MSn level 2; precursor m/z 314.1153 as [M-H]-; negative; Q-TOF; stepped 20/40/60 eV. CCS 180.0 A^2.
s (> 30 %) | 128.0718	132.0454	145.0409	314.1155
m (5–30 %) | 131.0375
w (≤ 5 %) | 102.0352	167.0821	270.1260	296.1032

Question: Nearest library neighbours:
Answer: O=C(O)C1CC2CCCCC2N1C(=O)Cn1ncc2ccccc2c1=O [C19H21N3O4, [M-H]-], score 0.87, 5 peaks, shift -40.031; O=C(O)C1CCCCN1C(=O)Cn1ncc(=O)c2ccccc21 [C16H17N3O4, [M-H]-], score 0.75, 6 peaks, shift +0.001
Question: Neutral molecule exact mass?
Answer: 315.1219
Question: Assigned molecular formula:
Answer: C16H17N3O4
Question: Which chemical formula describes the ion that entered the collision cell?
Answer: C16H16N3O4-
Question: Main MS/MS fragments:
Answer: 270.1260 C15H16N3O2-; 145.0409 C8H5N2O-; 132.0454 C8H6NO-; 128.0718 C6H10NO2-
Question: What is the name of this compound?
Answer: (2R)-1-[2-(1-oxo-1,2-dihydrophthalazin-2-yl)acetyl]piperidine-2-carboxylic acid
Question: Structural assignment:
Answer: O=C(O)C1CCCCN1C(=O)Cn1ncc2ccccc2c1=O
